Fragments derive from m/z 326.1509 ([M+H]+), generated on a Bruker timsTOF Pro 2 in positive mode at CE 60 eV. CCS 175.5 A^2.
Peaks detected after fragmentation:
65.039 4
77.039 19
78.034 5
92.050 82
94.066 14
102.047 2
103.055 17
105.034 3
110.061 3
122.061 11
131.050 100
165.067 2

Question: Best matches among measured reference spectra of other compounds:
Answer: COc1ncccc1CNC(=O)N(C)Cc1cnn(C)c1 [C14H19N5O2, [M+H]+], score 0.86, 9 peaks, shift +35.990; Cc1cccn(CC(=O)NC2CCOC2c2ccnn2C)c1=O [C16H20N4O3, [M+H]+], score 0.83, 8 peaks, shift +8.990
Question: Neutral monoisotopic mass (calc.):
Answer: 325.1426
Question: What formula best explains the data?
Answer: C18H19N3O3
Question: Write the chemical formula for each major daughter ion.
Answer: 131.050 C9H7O+; 103.055 C8H7+; 94.066 C6H8N+; 92.050 C6H6N+; 77.039 C6H5+
Question: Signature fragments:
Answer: 77.039 = phenyl
Question: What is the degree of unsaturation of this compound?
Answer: 11
Question: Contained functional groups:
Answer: methoxy; urea; benzene ring; pyridine; furan
Question: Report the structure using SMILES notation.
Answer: CN(Cc1cc2ccccc2o1)C(=O)NCc1cccnc1OC
